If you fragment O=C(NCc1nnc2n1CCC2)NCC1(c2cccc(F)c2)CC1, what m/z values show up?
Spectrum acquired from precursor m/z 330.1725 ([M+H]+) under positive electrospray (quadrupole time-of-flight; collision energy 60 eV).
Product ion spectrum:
mz,intensity,formula
122.0720,100,
110.0717,41,C5H8N3+
165.0777,13,C7H9N4O+
109.0454,11,C7H6F+
82.0402,5,C3H4N3+
93.0577,4,
121.0456,3,C8H6F+
134.0531,3,C9H7F+
101.0390,2,C8H5+
139.0985,2,
